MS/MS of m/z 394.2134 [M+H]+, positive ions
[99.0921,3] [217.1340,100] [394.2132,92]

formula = C23H27N3O3
groups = amide, tertiary amine, benzene ring, piperazine
smiles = O=C(Cc1ccccc1)N1CCN(CCC(=O)N2CCOc3ccccc32)CC1
instrument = Bruker timsTOF Pro 2
collision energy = 20 eV
ccs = 200.6
